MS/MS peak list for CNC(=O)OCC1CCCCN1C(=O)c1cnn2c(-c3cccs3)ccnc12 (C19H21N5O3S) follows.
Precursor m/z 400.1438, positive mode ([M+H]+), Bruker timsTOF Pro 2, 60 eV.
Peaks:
121.012, 5
129.045, 3
146.006, 7
156.056, 4
161.017, 3
173.017, 16
200.028, 45
228.024, 100
325.112, 3
